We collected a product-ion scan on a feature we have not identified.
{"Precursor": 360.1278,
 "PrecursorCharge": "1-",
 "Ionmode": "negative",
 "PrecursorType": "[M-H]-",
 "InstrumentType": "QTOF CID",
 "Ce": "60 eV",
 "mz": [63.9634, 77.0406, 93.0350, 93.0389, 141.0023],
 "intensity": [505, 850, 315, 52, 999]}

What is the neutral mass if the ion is [M-H]-? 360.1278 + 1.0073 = 361.1351 Da.
There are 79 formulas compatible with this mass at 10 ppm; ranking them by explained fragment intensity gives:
C19H23NO4S +0.8 ppm, 100%
C12H23N7O2S2 -1.1 ppm, 100%
C9H21F2N7O4S +1.9 ppm, 100%
The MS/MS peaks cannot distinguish C19H23NO4S from C12H23N7O2S2. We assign C19H23NO4S (+0.8 ppm error, RDBE 9).
Fragment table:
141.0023 C6H5O2S-, loss of C13H17NO2
93.0350 C6H5O-, loss of C13H17NO3S
77.0406 C6H5-, loss of C13H17NO4S
63.9634 O2S-, loss of C19H22NO2
Fragment-to-structure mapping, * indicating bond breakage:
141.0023 *S(=O)(=O)c1ccccc1
77.0406 *c1ccccc1
Annotated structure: 5-[(benzenesulfonyl)methyl]-N-cycloheptylfuran-2-carboxamide (C19H23NO4S), O=C(NC1CCCCCC1)c1ccc(CS(=O)(=O)c2ccccc2)o1
